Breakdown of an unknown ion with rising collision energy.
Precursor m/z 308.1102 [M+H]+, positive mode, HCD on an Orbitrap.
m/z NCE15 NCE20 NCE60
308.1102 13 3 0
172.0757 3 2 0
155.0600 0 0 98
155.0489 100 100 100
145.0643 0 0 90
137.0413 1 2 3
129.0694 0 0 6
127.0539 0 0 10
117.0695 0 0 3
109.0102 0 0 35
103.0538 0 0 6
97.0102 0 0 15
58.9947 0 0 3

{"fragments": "155.0489 C11H7O+, 109.0102 C6H5S+, 97.0102 C5H5S+", "formula": "C19H17NOS", "smiles": "c1cccc2c(C(=O)NCC3(c4cccs4)CC3)cccc12"}
